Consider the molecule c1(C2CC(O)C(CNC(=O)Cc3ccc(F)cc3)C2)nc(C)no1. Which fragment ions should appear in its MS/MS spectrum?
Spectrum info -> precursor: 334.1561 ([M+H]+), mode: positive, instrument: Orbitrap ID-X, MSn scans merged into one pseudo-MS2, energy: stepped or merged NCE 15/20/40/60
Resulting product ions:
peak(79.054, 72) (C6H7+); peak(95.049, 39) (C6H7O+); peak(107.049, 40); peak(109.045, 89) (C7H6F+); peak(163.087, 94) (C9H11N2O+); peak(180.113, 100) (C9H14N3O+); peak(316.146, 90) (C17H19FN3O2+); peak(334.156, 26) (C17H21FN3O3+).
